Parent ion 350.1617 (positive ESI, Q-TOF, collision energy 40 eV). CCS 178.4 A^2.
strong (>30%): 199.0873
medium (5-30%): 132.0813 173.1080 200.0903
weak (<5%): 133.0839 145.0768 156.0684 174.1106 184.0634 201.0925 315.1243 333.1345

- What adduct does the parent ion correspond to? [M+H]+
- MONOISOTOPIC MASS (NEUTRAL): 349.1539
- Which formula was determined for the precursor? C19H20N5O2+
- Assignment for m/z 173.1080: C11H13N2+
- From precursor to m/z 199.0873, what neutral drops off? C7H9N3O
- Proposed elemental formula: C19H19N5O2
- Sum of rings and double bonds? 13
- Functional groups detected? amide, urea, benzene ring, pyrazole
- Compound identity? N-[3-(carbamoylamino)phenyl]-5-ethyl-1-phenyl-1H-pyrazole-4-carboxamide
- In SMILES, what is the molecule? CCc1c(C(=O)Nc2cccc(NC(N)=O)c2)cnn1-c1ccccc1
